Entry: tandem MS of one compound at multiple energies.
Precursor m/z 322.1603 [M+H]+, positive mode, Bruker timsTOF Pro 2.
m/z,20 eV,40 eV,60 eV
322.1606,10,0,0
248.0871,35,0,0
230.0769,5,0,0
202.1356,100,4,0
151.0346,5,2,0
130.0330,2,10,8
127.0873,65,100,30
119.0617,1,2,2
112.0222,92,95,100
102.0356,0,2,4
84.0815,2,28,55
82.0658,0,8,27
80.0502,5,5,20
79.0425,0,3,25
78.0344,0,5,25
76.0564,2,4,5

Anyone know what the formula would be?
C13H24FN3O3S
Resolved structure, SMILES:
CC(C)(C)S(=O)(=O)N1CCC(NC(=O)N2CC(F)C2)CC1
What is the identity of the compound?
3-fluoro-N-[1-(2-methylpropane-2-sulfonyl)piperidin-4-yl]azetidine-1-carboxamide
